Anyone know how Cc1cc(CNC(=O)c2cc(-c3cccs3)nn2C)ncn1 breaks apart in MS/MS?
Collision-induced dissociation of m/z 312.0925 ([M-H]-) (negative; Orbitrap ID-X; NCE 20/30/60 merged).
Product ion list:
strong (>30%): 54.034 148.051 [C7H6N3O-] 312.092 [C15H14N5OS-]
medium (5-30%): 107.991 120.056 [C6H6N3-] 163.033 [C8H7N2S-]
weak (<5%): 56.980 93.045 [C5H5N2-]
